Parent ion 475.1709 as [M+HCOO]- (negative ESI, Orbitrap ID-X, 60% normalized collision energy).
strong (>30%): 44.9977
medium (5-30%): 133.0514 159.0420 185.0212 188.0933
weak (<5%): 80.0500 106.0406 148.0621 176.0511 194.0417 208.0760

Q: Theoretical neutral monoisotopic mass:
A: 430.1729
Q: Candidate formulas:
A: C21H21F3N6O (-0.5 ppm), C18H30F3O6P (-1.2 ppm), C18H36ClO5PS (+4.0 ppm), C20H26ClF3N4O (-4.7 ppm); 86 CHNOPSFCl formulas within 5 ppm
Q: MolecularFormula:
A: C21H21F3N6O
Q: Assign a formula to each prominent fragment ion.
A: 188.0933 C9H10N5-; 148.0621 C6H6N5-; 133.0514 C6H5N4-
Q: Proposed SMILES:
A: c1ccc(C(F)(F)F)cc1CC(=O)N1CC2CN(c3ccc4nnc(C)n4n3)CC2C1
